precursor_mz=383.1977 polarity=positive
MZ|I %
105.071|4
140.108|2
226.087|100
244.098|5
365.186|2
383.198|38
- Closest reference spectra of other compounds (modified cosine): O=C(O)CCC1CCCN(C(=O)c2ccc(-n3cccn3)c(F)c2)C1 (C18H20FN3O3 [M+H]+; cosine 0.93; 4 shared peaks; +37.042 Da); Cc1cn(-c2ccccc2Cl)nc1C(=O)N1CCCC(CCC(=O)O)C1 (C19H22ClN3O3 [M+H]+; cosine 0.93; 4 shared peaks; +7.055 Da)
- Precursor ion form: [M+H]+
- what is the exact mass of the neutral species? 382.1893
- Proposed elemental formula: C22H26N2O4
- Assigned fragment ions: 244.098 C14H14NO3+, 226.087 C14H12NO2+, 105.071 C8H9+
- In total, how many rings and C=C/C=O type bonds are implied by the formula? 11
- List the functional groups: carboxylic acid; amide; benzene ring; pyridine; piperidine
- Which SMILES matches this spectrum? Cc1cccc(Cn2cccc(C(=O)N3CCCCC3CCC(=O)O)c2=O)c1
- Which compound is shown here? 3-(1-{1-[(3-methylphenyl)methyl]-2-oxo-1,2-dihydropyridine-3-carbonyl}piperidin-2-yl)propanoic acid
- MS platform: Bruker timsTOF Pro 2
- Which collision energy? 20 eV
- CCS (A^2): 192.2
